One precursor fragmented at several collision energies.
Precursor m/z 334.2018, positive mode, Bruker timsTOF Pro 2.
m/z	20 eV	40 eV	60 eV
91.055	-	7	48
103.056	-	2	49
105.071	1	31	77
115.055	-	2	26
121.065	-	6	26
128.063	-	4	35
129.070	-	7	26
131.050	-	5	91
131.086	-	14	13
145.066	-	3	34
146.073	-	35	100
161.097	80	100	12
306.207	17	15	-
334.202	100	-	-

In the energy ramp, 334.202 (C19H28NO4+) starts as the base peak and 146.073 (C10H10O+) ends as it.
{"adduct": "[M+H]+", "fragments": "306.207 C18H28NO3+; 161.097 C11H13O+; 146.073 C10H10O+; 145.066 C10H9O+; 131.086 C10H11+; 131.050 C9H7O+; 129.070 C10H9+; 128.063 C10H8+", "formula": "C19H27NO4", "smiles": "c1cc(C)c(OC)cc1C1(C(=O)N2CCC(CO)(COC)C2)CC1"}
